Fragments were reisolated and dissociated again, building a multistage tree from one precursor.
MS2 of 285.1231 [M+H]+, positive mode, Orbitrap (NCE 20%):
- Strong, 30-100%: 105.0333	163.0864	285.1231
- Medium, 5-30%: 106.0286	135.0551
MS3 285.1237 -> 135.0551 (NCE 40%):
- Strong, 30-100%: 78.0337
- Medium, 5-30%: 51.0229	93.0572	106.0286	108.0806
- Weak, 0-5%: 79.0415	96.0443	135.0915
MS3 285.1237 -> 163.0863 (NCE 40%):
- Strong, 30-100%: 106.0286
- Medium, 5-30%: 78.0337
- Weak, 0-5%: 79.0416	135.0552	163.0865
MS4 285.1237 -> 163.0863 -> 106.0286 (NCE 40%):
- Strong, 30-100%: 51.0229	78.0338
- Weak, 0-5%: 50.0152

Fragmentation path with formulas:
C16H17N2O3+ -(C9H10O2)-> C7H7N2O+
C16H17N2O3+ -(C7H6O2)-> C9H11N2O+ -(C3H7N)-> C6H4NO+
What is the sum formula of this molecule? C16H16N2O3. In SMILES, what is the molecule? O=C(NCCCOC(=O)c1ccccc1)c1ccncc1.
